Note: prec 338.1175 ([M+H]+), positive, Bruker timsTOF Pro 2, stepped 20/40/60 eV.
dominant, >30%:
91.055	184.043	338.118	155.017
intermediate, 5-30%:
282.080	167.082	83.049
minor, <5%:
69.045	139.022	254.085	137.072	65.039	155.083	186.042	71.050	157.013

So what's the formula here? C15H19N3O4S
Proposed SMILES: Cc1noc(C2OCCC2CNS(=O)(=O)c2ccccc2C)n1
